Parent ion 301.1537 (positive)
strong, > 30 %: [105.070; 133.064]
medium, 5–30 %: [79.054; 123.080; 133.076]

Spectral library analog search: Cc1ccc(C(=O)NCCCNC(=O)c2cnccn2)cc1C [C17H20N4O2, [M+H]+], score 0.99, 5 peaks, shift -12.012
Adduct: [M+H]+
Which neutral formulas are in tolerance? C11H21N6O2P (+0.2 ppm), C13H24F3O2P (-0.6 ppm), C10H17FN8O2 (+1.9 ppm), C15H22F2N2S (-2.5 ppm), C17H20N2O3 (-3.2 ppm); 16 CHNOPSFCl formulas within 5 ppm
What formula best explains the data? C17H20N2O3
Output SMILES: Cc1ccc(C(=O)NCCCNC(=O)c2ccco2)cc1C
MS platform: Orbitrap ID-X
Collision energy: NCE 60%
